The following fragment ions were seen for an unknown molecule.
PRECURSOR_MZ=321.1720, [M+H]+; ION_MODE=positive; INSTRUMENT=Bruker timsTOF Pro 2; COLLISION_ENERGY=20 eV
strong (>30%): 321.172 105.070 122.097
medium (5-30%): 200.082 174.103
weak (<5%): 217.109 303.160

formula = C19H20N4O
smiles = c1(CCNC(=O)Nc2nn(C)cc2-c2ccccc2)ccccc1
